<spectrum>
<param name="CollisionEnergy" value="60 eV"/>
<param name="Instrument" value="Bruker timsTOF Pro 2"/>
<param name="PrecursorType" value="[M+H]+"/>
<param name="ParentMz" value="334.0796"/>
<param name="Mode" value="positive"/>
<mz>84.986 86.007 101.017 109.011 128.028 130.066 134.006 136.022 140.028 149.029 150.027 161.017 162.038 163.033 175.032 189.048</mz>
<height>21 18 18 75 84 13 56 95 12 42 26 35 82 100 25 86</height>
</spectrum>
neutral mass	333.0718
precursor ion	C14H16N5OS2+
fragments	189.048 C10H9N2S+, 175.032 C9H7N2S+, 163.033 C8H7N2S+, 162.038 C9H8NS+, 161.017 C8H5N2S+, 136.022 C7H6NS+, 134.006 C7H4NS+, 128.028 C4H6N3S+
formula	C14H15N5OS2
rdbe	10
groups	benzene ring; morpholine; thiazole
smiles	c1ccc2sc(NCC3CN(c4nncs4)CCO3)nc2c1
